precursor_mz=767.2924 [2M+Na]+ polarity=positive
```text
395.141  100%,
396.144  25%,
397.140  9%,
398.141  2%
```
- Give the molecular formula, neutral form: C20H24N2O3S
- Which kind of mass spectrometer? Bruker timsTOF Pro 2
- CE: 40 eV
- CCS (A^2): 287.8
